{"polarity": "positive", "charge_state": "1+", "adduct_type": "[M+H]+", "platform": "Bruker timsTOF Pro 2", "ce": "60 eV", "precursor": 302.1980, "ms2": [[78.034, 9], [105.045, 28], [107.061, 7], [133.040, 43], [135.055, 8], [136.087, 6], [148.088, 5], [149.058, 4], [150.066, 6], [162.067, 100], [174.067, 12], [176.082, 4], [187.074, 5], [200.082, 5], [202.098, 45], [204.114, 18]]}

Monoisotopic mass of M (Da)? 301.1903
Calculated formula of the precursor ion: C16H24N5O+
Fragment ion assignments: 204.114 C11H14N3O+; 202.098 C11H12N3O+; 174.067 C9H8N3O+; 162.067 C8H8N3O+; 135.055 C7H7N2O+; 133.040 C7H5N2O+; 105.045 C6H5N2+; 78.034 C5H4N+
Fragment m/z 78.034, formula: C5H4N+
From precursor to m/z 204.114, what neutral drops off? C5H10N2
What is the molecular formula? C16H23N5O
RDBE: 8
functional_groups: nitrile; urea; pyridine; pyrrolidine
Write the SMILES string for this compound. CCC(CC#N)NC(=O)Nc1ccc(N2CCCC2)nc1C
